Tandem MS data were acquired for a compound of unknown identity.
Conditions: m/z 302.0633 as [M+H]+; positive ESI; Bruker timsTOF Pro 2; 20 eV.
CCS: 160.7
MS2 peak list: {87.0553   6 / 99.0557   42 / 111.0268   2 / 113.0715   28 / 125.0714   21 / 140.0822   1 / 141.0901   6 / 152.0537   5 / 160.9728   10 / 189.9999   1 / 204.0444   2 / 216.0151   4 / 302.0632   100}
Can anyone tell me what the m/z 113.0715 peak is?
C5H9N2O+
Chemical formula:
C11H15N3O3S2
Equivalents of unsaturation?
6
Predicted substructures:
sulfonamide; urea; thiophene
Canonical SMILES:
Cc1ccsc1S(=O)(=O)N1CC(N2CCNC2=O)C1
